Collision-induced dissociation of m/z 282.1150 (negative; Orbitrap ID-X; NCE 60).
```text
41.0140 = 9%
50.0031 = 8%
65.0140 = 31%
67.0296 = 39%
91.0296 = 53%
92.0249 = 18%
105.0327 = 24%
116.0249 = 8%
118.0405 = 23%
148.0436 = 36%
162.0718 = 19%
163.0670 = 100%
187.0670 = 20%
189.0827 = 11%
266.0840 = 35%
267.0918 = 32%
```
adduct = [M-H]-
candidate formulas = C12H20F3NOS (+1.8 ppm), C8H22N5O2PS (-3.2 ppm), C15H14FN5 (-3.7 ppm); 12 CHNOPSFCl formulas within 5 ppm
formula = C15H14FN5
precursor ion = C15H13FN5-
fragments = 267.0918 C14H10FN5-; 266.0840 C14H9FN5-; 187.0670 C11H8FN2-; 67.0296 C3H3N2-; 65.0140 C3HN2-
groups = aniline nitrogen; benzene ring; imidazole; pyrimidine; aryl fluoride
smiles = CCc1cc(Nc2cc(-n3ccnc3)ncn2)ccc1F
